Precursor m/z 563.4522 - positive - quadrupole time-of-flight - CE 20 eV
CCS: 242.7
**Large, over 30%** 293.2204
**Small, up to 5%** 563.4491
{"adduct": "[2M+Na]+", "formula": "C15H30N2O2"}
